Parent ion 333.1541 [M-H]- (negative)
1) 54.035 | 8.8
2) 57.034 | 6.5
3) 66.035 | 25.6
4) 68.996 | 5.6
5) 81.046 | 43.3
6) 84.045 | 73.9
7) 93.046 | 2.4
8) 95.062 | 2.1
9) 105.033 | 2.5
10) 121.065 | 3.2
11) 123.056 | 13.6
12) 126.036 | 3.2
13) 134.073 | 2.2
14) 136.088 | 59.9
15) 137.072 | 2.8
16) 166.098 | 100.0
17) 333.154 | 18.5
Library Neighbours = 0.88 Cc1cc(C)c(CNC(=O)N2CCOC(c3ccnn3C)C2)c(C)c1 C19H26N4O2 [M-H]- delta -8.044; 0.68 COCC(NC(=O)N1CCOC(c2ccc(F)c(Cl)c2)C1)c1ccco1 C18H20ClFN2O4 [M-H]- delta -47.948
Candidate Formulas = C14H21F3N4O2 (-0.9 ppm), C17H20F2N4O (+2.6 ppm), C17H28F2S2 (+4.0 ppm), C17H23FN4S (-4.1 ppm); 18 CHNOPSFCl formulas within 5 ppm
Formula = C14H21F3N4O2
Fragments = 166.098 C8H12N3O-, 136.088 C7H10N3-, 84.045 C4H6NO-, 81.046 C4H5N2-, 66.035 C4H4N-
Smiles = CC(C)C(NC(=O)N1CCOC(c2ccnn2C)C1)C(F)(F)F
Name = 2-(1-methyl-1H-pyrazol-5-yl)-N-[(2S)-1,1,1-trifluoro-3-methylbutan-2-yl]morpholine-4-carboxamide
Instrument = Orbitrap ID-X, MSn scans merged into one pseudo-MS2
Collision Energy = merged NCE 20/30/40/60
